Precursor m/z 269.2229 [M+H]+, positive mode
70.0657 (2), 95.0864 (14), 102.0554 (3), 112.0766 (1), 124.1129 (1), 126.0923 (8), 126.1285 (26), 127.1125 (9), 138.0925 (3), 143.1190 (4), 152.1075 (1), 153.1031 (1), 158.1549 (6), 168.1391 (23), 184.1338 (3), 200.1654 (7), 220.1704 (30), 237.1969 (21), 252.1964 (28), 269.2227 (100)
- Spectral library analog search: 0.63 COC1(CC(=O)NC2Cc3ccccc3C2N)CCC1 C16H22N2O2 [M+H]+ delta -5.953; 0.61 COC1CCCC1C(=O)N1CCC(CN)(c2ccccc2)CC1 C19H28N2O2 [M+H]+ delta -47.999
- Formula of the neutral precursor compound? C15H28N2O2
- Annotated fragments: 252.1964 C15H26NO2+; 237.1969 C14H25N2O+; 220.1704 C14H22NO+; 168.1391 C10H18NO+; 127.1125 C8H15O+; 126.1285 C8H16N+; 126.0923 C7H12NO+; 95.0864 C7H11+
- DBE: 3
- Identified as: 2-(1-aminocyclobutyl)-N-(3-methoxy-2,2,3-trimethylcyclobutyl)-N-methylacetamide
- Elucidated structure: COC1(C)CC(N(C)C(=O)CC2(N)CCC2)C1(C)C
- Which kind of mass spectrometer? Bruker timsTOF Pro 2
- Collision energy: 20 eV
- Collision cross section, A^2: 168.0
